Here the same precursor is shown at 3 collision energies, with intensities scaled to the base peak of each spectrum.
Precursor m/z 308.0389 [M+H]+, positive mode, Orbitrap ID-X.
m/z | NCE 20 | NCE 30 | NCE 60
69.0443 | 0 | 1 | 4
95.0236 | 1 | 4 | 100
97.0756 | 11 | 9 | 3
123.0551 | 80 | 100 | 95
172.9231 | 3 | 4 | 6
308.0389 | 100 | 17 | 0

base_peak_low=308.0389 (C13H15BrN3O+); base_peak_high=95.0236 (C4H3N2O+)
1. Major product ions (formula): 123.0551 C6H7N2O+; 97.0756 C5H9N2+; 95.0236 C4H3N2O+
2. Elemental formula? C13H14BrN3O
3. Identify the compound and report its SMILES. CCn1cc(C(=O)Nc2ccc(Br)c(C)c2)cn1
